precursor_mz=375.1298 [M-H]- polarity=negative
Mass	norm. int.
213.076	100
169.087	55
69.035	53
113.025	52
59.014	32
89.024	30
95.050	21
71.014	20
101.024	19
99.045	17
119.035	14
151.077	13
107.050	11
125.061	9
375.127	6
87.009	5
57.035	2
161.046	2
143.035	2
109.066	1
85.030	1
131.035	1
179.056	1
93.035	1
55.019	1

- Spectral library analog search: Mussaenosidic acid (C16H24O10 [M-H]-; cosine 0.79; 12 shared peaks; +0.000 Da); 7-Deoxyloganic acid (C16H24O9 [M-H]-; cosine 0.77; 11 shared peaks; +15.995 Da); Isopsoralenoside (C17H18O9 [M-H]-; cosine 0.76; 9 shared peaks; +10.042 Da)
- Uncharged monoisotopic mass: 376.1369
- Candidate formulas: C16H24O10 (+0.3 ppm), C17H20N4O6 (-3.2 ppm), C12H24Cl2F2N6O (+3.7 ppm); 54 CHNOPSFCl formulas within 5 ppm
- Deduce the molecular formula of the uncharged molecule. C16H24O10
- Assign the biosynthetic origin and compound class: Terpenoids / Monoterpenoids
- What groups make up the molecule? carboxylic acid; alcohol; glycoside
- Any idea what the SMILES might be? CC1C(O)CC2C(C(=O)O)=COC(OC3OC(CO)C(O)C(O)C3O)C21
- Which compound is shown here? Loganic acid
- It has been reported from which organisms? Strychnos lucida, Strychnos nux-vomica, Strychnos axillaris, Cistanche tubulosa and others
- Instrument: Orbitrap ID-X
- Which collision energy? NCE 30
